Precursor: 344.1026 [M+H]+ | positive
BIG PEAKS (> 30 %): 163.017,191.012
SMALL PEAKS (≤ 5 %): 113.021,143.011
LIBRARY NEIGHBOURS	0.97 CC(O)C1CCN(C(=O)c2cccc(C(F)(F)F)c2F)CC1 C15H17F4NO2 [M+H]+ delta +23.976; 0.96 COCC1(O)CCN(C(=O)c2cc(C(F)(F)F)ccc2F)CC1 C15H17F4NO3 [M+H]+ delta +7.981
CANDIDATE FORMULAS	C10H19FN3O7P (+2.5 ppm), C15H13F4N3O2 (+2.7 ppm), C9H16ClF2N7O3 (-5.2 ppm), C12H17F4N3O2S (-7.1 ppm); 85 CHNOPSFCl formulas within 10 ppm
FORMULA	C15H13F4N3O2
SMILES	Cc1noc(C2CCN(C(=O)c3cccc(C(F)(F)F)c3F)C2)n1
INSTRUMENT	Bruker timsTOF Pro 2
COLLISION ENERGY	60 eV
CCS	170.0
